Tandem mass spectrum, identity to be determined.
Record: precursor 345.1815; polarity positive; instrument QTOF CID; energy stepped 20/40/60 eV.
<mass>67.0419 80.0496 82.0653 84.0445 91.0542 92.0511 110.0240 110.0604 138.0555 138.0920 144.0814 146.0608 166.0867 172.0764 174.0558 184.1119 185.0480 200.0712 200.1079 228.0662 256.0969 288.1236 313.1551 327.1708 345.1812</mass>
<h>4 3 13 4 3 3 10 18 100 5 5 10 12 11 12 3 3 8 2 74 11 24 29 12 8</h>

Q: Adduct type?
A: [M+H]+
Q: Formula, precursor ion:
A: C19H25N2O4+
Q: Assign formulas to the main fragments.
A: 313.1551 C18H21N2O3+, 228.0662 C13H10NO3+, 138.0555 C7H8NO2+
Q: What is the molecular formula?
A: C19H24N2O4
Q: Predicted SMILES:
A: COC(=O)c1cc(NC(=O)C2(C(=O)NC3CC3)CCC2)cc(C)c1C
